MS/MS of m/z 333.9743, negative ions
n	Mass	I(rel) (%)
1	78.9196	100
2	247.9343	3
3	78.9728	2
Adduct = [M-H]-
Formula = C11H14BrNO4S
Fragments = 78.9196 Br-
Rdbe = 5
Groups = carboxylic acid, sulfonamide, benzene ring, aryl bromide
Smiles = Cc1ccc(Br)cc1S(=O)(=O)NCCCC(=O)O
Instrument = Bruker timsTOF Pro 2
Collision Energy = 60 eV
Ccs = 163.4
